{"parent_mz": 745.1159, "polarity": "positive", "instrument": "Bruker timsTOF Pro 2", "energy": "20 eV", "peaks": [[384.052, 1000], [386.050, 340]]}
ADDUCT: [2M+Na]+
FORMULA: C17H13ClFN3O3
PRECURSOR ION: C34H26Cl2F2N6NaO6+
RDBE: 12
